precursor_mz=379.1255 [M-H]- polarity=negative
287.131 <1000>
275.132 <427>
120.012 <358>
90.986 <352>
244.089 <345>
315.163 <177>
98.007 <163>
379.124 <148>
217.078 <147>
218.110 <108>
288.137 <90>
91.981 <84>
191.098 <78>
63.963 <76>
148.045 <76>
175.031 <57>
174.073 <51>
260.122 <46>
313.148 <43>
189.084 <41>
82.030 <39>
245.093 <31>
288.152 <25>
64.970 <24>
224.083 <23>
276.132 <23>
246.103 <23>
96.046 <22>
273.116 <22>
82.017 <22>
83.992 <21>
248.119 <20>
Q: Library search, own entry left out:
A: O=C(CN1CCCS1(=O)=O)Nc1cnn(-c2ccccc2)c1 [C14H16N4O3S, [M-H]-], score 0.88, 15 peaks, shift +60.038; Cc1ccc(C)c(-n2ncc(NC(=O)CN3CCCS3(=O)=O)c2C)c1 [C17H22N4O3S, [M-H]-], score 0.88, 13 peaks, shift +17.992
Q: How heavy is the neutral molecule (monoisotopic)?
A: 380.1318
Q: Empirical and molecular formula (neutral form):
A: C17H21FN4O3S
Q: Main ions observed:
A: 287.131 C15H16FN4O-; 275.132 C14H16FN4O-; 120.012 C3H6NO2S-
Q: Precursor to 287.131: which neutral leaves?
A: C2H4O2S
Q: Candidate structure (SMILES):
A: N1(CC(=O)Nc2cnn(-c3ccc(F)cc3)c2CCC)CCCS1(=O)=O
Q: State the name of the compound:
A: 2-(1,1-dioxo-1lambda6,2-thiazolidin-2-yl)-N-[1-(4-fluorophenyl)-5-propyl-1H-pyrazol-4-yl]acetamide
Q: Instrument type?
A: Bruker timsTOF Pro 2
Q: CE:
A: 40 eV
Q: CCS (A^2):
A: 192.4
